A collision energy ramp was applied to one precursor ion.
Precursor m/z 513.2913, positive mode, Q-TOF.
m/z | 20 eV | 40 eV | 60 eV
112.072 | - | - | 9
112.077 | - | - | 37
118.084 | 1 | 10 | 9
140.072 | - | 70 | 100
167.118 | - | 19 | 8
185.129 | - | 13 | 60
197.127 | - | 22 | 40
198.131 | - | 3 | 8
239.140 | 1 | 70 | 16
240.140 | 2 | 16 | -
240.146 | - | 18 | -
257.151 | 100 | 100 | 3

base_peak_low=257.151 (C12H21N2O4+); base_peak_high=140.072 (C7H10NO2+)
1. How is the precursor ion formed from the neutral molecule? [2M+H]+
2. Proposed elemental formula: C12H20N2O4
3. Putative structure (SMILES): C(=O)(O)CCN(CC)C(=O)C1CCN(C)C(=O)C1
4. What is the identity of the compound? 3-[N-ethyl-1-(1-methyl-2-oxopiperidin-4-yl)formamido]propanoic acid
